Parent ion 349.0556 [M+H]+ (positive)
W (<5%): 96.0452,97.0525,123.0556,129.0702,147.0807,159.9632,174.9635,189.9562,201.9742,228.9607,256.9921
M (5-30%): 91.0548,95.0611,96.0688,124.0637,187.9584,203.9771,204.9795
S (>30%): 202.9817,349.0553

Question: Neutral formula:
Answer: C16H17BrN2O2
Question: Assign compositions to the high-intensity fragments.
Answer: 202.9817 C6H8BrN2O+; 187.9584 C5H5BrN2O+; 124.0637 C6H8N2O+
Question: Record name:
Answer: N-(5-bromo-1-methyl-6-oxo-1,6-dihydropyridin-3-yl)-4-phenylbutanamide
Question: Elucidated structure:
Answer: Cn1cc(NC(=O)CCCc2ccccc2)cc(Br)c1=O
Question: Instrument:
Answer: Bruker timsTOF Pro 2
Question: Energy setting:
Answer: stepped 20/40/60 eV
Question: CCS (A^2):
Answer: 168.5
